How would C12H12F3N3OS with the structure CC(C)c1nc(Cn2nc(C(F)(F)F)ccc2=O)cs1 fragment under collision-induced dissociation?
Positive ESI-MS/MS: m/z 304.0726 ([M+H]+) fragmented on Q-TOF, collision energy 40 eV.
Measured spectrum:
strong (>30%): 70.995 140.053 [C7H10NS+]
medium (5-30%): 142.050
weak (<5%): 70.065
